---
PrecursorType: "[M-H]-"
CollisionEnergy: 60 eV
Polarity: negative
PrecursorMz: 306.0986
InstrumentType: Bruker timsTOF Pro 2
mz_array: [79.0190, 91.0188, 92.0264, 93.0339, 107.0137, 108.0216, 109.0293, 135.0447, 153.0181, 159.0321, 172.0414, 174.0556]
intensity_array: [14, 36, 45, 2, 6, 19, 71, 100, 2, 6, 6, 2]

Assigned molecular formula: C15H17NO6
2D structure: C1C(CC(=O)O)OCCN1C(=O)c1cccc2c1OCCO2
